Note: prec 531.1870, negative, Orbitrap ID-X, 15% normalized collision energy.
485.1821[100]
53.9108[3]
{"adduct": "[M+HCOO]-", "formula": "C26H30O9", "fragments": "485.1821 C26H29O9-", "name": "Rutaevin", "smiles": "CC1(C)OC2CC(=O)OCC23C1C(=O)C(O)C1(C)C3CCC2(C)C(c3ccoc3)OC(=O)C3OC321", "reported_from": "Tetradium glabrifolium, Tetradium ruticarpum and others"}
